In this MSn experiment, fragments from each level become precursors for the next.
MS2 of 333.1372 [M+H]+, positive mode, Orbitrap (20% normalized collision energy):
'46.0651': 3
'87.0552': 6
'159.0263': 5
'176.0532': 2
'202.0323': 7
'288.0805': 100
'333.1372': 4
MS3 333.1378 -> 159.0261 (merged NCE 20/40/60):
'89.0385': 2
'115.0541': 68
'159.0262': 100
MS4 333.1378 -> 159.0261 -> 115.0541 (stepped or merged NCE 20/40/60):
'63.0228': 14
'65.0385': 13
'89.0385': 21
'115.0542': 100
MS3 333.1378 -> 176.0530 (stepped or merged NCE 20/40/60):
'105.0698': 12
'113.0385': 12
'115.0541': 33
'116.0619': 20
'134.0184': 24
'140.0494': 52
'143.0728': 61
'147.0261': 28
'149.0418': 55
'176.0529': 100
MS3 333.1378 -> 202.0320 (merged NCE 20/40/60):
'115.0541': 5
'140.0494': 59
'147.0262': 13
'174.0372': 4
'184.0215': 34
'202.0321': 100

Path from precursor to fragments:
C16H21N4O2S+ -(C6H14N4O2)-> C10H7S+ -(CS)-> C9H7+
C16H21N4O2S+ -(C6H11N3O2)-> C10H10NS+
C16H21N4O2S+ -(C5H13N3O)-> C11H8NOS+
1. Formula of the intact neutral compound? C16H20N4O2S
2. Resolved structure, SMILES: CN(C)C(CNC(=O)N1CCNC1=O)c1csc2ccccc12
